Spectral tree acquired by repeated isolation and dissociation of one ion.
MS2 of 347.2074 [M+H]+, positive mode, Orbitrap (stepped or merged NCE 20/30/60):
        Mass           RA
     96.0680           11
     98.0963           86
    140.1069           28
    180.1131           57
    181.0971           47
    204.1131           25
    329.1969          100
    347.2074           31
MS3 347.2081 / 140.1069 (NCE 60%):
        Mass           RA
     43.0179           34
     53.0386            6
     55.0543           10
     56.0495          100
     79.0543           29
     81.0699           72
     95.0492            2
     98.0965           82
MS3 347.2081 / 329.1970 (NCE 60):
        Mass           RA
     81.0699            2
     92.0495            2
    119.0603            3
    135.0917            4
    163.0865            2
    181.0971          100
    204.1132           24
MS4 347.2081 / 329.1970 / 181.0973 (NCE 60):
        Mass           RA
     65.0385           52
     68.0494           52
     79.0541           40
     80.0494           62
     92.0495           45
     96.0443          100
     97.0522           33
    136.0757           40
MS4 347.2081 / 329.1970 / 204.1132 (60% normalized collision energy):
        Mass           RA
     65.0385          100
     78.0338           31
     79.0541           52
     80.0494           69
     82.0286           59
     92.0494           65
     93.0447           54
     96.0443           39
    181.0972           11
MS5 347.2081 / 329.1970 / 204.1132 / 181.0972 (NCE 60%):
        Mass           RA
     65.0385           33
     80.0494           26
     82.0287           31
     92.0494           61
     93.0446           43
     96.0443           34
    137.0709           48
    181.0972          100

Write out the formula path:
C18H27N4O3+, minus C10H13N3O2 gives C8H14NO+
C18H27N4O3+, minus H2O gives C18H25N4O2+, minus C9H12N2 gives C9H13N2O2+
C18H27N4O3+, minus H2O gives C18H25N4O2+, minus C7H11NO gives C11H14N3O+
Q: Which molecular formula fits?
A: C18H26N4O3
Q: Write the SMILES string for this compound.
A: CC(=O)NC1(C(=O)Nc2ccc(N3CCOCC3)cn2)CCCCC1
